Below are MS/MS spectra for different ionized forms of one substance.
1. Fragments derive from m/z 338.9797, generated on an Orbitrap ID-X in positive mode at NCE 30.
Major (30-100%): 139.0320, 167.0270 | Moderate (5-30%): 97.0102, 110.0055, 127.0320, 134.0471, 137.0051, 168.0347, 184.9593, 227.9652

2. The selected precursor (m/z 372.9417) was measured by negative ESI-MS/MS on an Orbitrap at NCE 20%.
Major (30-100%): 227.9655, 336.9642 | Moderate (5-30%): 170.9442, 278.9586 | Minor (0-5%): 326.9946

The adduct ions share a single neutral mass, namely 337.9724 from 338.9797 as [M+H]+; 337.9723 from 372.9417 as [M+Cl]-.
Which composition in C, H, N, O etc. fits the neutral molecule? C13H11BrN2O2S. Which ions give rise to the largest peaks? from the [M+H]+ precursor, 184.9593 C7H6BrO+; 167.0270 C7H7N2OS+; 139.0320 C6H7N2S+; 127.0320 C5H7N2S+; 110.0055 C5H4NS+. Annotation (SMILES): O=C(COc1cccc(Br)c1)NN=Cc1cccs1.
